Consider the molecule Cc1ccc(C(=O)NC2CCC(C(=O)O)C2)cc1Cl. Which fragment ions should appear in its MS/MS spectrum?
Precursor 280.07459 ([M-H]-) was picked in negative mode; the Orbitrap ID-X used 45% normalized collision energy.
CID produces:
[[41.99809, 100] CNO- | [111.04459, 51] C6H7O2- | [280.07356, 51] C14H15ClNO3- | [168.02148, 50] C8H7ClNO- | [125.01583, 46] C7H6Cl-]
